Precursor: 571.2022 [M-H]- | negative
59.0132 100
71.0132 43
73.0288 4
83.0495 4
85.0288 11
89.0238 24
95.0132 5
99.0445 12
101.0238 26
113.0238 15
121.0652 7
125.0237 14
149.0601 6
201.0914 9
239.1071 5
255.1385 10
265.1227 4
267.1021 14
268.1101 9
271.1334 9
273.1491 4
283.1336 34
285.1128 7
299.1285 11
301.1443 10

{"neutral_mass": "572.2105", "candidate_formulas": "C26H36O14 (-1.8 ppm), C17H38F2N6O9S2 (-2.6 ppm), C30H37ClN2O5S (-3.0 ppm), C27H38ClFN2O6S (-5.0 ppm); 310 CHNOPSFCl formulas within 5 ppm", "formula": "C26H36O14", "diagnostic_ions": "113.0238 = hexuronic-acid or hexose ring fragment, 59.0132 = acetate or sugar cross-ring ion", "class": "Lipids and lipid-like molecules > Prenol lipids", "np_class": "Terpenoids / Triterpenoids / Quassinoids", "name": "Eurycomanol 2-O-", "smiles": "C1(O)C(O)C(CO)OC(OC2C=C(C)C3CC4OC(=O)C(O)C5(O)C(=C)C(O)C6(O)OCC45C6C3(C)C2O)C1O", "main_genus": "Eurycoma", "instrument": "Orbitrap ID-X", "collision_energy": "NCE 60"}
